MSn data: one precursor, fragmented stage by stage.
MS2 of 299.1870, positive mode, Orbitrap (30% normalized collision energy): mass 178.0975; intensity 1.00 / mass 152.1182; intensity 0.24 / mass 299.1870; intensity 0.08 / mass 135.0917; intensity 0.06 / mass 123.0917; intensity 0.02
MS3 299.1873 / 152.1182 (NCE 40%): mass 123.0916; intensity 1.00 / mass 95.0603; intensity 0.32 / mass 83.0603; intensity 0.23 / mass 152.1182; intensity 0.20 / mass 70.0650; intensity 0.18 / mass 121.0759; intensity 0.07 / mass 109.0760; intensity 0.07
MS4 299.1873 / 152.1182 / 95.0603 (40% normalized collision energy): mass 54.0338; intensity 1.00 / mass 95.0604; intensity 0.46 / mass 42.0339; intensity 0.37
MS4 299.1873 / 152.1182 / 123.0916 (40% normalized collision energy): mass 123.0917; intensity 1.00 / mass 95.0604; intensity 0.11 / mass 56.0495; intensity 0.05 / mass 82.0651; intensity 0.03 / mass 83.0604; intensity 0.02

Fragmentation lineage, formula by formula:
C17H23N4O+, minus C9H9NO gives C8H14N3+, minus C3H7N gives C5H7N2+
C17H23N4O+, minus C9H9NO gives C8H14N3+, minus CH3N gives C7H11N2+
Question: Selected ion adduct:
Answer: [M+H]+
Question: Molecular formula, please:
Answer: C17H22N4O
Question: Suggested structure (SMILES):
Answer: Cn1ccnc1C1CCN(C(=O)NCCc2ccccc2)C1
